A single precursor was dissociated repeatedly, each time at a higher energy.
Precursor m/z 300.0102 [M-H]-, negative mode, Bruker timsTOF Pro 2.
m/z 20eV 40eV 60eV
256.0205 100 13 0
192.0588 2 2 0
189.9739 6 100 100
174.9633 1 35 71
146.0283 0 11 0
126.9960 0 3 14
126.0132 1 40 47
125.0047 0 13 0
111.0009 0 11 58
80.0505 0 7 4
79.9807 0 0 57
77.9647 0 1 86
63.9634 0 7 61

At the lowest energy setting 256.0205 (C11H11ClNO2S-) is the base peak; at the highest, 189.9739 (C6H5ClNO2S-) is.
- Propose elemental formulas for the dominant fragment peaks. 256.0205 C11H11ClNO2S-, 189.9739 C6H5ClNO2S-, 174.9633 C6H4ClO2S-, 146.0283 C5H8NO2S-, 126.9960 C6H4ClO-, 111.0009 C6H4Cl-, 79.9807 H2NO2S-, 77.9647 NO2S-
- What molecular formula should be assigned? C12H12ClNO4S
- Best-matching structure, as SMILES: O=C(O)c1ccc(Cl)cc1S(=O)(=O)NC1C=CCC1
